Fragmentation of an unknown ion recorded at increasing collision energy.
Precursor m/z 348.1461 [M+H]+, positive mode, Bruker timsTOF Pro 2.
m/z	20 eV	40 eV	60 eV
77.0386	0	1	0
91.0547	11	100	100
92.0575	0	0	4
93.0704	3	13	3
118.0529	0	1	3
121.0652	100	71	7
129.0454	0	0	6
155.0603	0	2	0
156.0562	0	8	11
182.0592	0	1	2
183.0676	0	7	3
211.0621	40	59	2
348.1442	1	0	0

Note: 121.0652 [C8H9O+] is the top peak at low CE, replaced by 91.0547 [C7H7+] once the energy is high.
{"formula": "C19H17N5O2", "smiles": "O(C)c1ccccc1CNC(=O)c1ccc(-n2ncc(C#N)c2N)cc1"}
